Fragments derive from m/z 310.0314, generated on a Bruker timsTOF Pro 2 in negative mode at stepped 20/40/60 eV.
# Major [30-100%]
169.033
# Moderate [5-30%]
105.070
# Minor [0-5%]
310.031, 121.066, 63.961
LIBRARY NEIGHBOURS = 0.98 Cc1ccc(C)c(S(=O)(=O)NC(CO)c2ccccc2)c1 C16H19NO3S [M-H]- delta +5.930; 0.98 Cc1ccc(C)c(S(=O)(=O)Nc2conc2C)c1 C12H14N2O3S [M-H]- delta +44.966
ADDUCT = [M-H]-
FORMULA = C14H14ClNO3S
SMILES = Cc1ccc(S(=O)(=O)Nc2c(O)cccc2Cl)cc1C
NAME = N-(2-chloro-6-hydroxyphenyl)-3,4-dimethylbenzene-1-sulfonamide
